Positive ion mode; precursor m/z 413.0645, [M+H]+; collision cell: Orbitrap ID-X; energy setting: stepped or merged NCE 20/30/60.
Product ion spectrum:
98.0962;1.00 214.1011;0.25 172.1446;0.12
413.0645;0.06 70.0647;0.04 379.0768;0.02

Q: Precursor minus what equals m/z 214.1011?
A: C7H6BrNO
Q: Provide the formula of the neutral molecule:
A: C16H21BrN4O2S
Q: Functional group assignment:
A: amide, tertiary amine, benzene ring, piperidine, aryl bromide
Q: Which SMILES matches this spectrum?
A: O=C(CCN1CCCCC1)NNC(=S)NC(=O)c1ccc(Br)cc1
